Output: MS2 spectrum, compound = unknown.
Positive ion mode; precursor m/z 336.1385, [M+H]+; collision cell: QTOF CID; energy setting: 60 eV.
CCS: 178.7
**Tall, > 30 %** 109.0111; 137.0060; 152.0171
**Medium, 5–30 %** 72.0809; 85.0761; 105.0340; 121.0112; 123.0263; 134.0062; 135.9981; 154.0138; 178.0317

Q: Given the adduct [M+H]+, what is the neutral mass? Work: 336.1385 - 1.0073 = 335.1312 Da.
10 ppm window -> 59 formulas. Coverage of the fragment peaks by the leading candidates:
C9H21N9OS2 +0.5 ppm, 90%
C13H22FN3O4S -0.8 ppm, 92%
C16H21N3O3S +2.6 ppm, 98%
C10H22N7O2PS +5.6 ppm, 98%
Candidate C16H21N3O3S preferred (+2.6 ppm, RDBE 8); candidates such as C10H22N7O2PS achieve the same coverage only with more heteroatom kinds.
Which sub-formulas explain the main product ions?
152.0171 C7H6NOS+, loss of C9H16N2O2
137.0060 C7H5OS+, loss of C9H17N3O2
134.0062 C7H4NS+, loss of C9H18N2O3
109.0111 C6H5S+, loss of C10H17N3O3
85.0761 C4H9N2+, loss of C12H13NO3S
Output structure CC(C)NC(=O)CSc1ccccc1C(=O)N1CCNC(=O)C1, formula C16H21N3O3S.
